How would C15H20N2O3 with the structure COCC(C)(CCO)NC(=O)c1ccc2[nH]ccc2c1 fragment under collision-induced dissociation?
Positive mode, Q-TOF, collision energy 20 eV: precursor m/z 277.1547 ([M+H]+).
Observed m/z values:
<peaks>
picco 84.0810 int. 32 [C5H10N+]
picco 99.0806 int. 30 [C6H11O+]
picco 144.0448 int. 999 [C9H6NO+]
picco 161.0709 int. 54 [C9H9N2O+]
picco 245.1288 int. 78 [C14H17N2O2+]
picco 259.1448 int. 22 [C15H19N2O2+]
picco 277.1555 int. 56 [C15H21N2O3+]
</peaks>
CCS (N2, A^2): 164.9
